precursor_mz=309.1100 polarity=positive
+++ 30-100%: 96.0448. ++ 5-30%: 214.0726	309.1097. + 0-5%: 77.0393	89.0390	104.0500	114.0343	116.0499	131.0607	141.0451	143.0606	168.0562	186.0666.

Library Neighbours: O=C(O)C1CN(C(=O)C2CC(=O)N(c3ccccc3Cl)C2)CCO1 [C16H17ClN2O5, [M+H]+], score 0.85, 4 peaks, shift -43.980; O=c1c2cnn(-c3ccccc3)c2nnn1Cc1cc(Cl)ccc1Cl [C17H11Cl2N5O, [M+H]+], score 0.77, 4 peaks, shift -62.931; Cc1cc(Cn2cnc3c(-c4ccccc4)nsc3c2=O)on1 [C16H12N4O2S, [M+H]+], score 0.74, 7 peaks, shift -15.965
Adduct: [M+H]+
Formula: C15H12N6O2
Groups: benzene ring, pyrimidine
Smiles: c1(-n2nnc3c(=O)n(Cc4ncc(C)o4)cnc32)ccccc1
Instrument: Bruker timsTOF Pro 2
Collision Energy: 20/40/60 eV combined
Ccs: 175.6
